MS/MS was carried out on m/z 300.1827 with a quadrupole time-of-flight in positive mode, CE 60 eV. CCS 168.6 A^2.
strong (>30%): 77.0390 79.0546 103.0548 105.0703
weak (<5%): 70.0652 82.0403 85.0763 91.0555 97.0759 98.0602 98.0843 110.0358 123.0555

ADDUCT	[M+H]+
PRECURSOR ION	C16H22N5O+
DIAGNOSTIC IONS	91.0555 = benzyl/tropylium, 77.0390 = phenyl
FORMULA	C16H21N5O
RDBE	9
NAME	1-[4-(2-phenylethyl)piperazin-1-yl]-2-(1H-1,2,4-triazol-1-yl)ethan-1-one
SMILES	O=C(Cn1cncn1)N1CCN(CCc2ccccc2)CC1
